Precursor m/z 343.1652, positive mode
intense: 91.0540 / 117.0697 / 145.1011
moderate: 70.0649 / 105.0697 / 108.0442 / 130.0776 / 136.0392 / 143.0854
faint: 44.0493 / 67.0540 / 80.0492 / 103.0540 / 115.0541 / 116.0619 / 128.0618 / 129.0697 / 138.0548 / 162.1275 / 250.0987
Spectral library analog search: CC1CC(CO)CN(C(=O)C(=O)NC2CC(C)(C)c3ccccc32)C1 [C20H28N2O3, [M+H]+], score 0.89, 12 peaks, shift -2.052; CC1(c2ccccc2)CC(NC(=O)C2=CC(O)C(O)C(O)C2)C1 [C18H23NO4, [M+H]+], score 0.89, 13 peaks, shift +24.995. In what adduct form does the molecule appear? [M+H]+. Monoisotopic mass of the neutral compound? 342.1580. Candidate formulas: C19H22N2O4 (-0.1 ppm), C14H25F3N2O2S (-2.8 ppm), C20H23FN2S (+3.9 ppm), C22H21F3 (-4.7 ppm); 28 CHNOPSFCl formulas within 5 ppm. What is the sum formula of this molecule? C19H22N2O4. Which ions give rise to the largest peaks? 145.1011 C11H13+, 117.0697 C9H9+, 91.0540 C7H7+. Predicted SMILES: CC(O)(CCc1ccccc1)CNC(=O)Nc1ccc2c(c1)OCO2. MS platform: Orbitrap ID-X. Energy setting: NCE 60%.
